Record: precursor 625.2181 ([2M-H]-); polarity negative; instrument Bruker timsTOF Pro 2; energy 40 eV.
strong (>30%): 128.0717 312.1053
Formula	C15H17F2NO4
Fragments	312.1053 C15H16F2NO4-; 128.0717 C6H10NO2-
Smiles	CC1(C(=O)O)CCN(C(=O)Cc2ccccc2OC(F)F)C1
